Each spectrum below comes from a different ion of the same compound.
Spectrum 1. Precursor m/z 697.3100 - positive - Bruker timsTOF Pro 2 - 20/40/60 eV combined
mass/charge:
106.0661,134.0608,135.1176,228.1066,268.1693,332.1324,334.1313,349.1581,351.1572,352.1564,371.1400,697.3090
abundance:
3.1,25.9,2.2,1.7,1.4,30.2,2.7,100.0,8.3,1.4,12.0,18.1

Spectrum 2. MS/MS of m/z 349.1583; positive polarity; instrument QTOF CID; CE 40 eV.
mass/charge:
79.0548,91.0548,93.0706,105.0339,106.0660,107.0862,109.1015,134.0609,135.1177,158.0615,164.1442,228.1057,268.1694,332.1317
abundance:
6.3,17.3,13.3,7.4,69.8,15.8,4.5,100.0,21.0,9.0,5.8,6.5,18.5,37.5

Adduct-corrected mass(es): 348.1514 from 697.3100 as [2M+H]+; 348.1510 from 349.1583 as [M+H]+.
1. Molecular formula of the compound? C18H24N2O3S
2. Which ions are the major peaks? from the [M+H]+ precursor, 332.1317 C18H22NO3S+, 268.1694 C18H22NO+, 135.1177 C10H15+, 134.0609 C8H8NO+, 106.0660 C7H8N+
3. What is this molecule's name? 4-{[(1S,5R,7R)-10,10-dimethyl-3,3-dioxo-3lambda6-thia-4-azatricyclo[5.2.1.0,1,5]decan-4-yl]methyl}benzamide
4. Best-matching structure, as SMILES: CC1(C)C2CCC13CS(=O)(=O)N(Cc1ccc(C(N)=O)cc1)C3C2
